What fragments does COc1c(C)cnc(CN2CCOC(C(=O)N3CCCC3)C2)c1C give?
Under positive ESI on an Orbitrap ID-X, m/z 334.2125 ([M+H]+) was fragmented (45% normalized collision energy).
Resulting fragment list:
120.0807	43	C8H10N+
150.0913	77	C9H12NO+
151.0992	18	C9H13NO+
168.1020	49	C9H14NO2+
193.1337	92	C11H17N2O+
235.1445	100	C13H19N2O2+
263.1395	26	C14H19N2O3+
334.2129	45	C18H28N3O3+
